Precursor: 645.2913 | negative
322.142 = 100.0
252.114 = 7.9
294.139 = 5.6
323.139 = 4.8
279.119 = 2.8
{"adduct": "[2M-H]-", "neutral_mass": "323.1495", "formula": "C16H17N7O", "smiles": "O=C(Nc1ccc(Cc2nnn[nH]2)cc1)c1[nH]nc2c1CCCC2", "name": "N-{4-[(1H-1,2,3,4-tetrazol-5-yl)methyl]phenyl}-4,5,6,7-tetrahydro-2H-indazole-3-carboxamide", "instrument": "Bruker timsTOF Pro 2", "collision_energy": "40 eV", "ccs": "252.6"}
